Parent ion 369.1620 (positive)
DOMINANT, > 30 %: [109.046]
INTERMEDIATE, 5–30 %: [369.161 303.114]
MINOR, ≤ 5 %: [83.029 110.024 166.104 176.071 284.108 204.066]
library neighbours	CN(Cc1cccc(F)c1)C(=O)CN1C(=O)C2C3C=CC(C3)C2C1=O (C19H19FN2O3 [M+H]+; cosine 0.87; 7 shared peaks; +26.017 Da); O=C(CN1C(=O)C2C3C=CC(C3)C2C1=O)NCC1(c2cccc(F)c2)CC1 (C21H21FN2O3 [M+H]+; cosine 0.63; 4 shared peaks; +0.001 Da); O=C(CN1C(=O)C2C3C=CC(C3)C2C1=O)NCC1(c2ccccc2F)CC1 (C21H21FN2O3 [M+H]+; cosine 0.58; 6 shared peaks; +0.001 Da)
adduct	[M+H]+
candidate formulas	C18H22F2N2O4 (-0.1 ppm), C16H24F4N2OS (+0.5 ppm), C13H28N4O4S2 (-1.3 ppm), C21H21FN2O3 (+3.0 ppm), C8H21ClF4N10 (-7.6 ppm); 81 CHNOPSFCl formulas within 10 ppm
formula	C21H21FN2O3
fragments	303.114 C16H16FN2O3+, 109.046 C7H6F+
diagnostic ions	109.046 = fluorobenzyl
smiles	C(c1ccc(F)cc1)N(C(=O)CN1C(=O)C2C3C=CC(C3)C2C1=O)C1CC1
name	N-cyclopropyl-2-{3,5-dioxo-4-azatricyclo[5.2.1.0,2,6]dec-8-en-4-yl}-N-[(4-fluorophenyl)methyl]acetamide
instrument	Bruker timsTOF Pro 2
collision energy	stepped 20/40/60 eV
ccs	182.7
